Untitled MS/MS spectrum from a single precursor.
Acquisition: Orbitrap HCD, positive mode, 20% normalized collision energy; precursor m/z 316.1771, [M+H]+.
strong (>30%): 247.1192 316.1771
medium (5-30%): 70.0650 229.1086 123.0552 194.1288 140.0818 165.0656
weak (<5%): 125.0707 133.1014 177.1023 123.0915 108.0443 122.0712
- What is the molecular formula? C16H21N5O2
- Can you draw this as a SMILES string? Cc1cnn(CC(=O)NCc2ccncc2OC2CCNC2)c1
